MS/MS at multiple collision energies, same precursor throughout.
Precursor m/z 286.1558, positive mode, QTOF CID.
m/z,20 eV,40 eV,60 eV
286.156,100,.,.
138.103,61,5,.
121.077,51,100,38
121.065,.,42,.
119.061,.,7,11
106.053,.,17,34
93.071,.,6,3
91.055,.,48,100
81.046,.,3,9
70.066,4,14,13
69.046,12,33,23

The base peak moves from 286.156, C16H20N3O2+, at the lowest energy to 91.055, C7H7+, at the highest.
Which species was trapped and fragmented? [M+H]+. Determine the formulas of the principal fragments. 138.103 C7H12N3+; 121.077 C7H9N2+; 121.065 C8H9O+; 119.061 C7H7N2+; 106.053 C6H6N2+; 91.055 C7H7+; 70.066 C4H8N+; 69.046 C3H5N2+. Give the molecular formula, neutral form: C16H19N3O2. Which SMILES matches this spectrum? COc1ccccc1CC(=O)N1CCCC1c1ncc[nH]1. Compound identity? 1-[2-(1H-imidazol-2-yl)pyrrolidin-1-yl]-2-(2-methoxyphenyl)ethan-1-one.
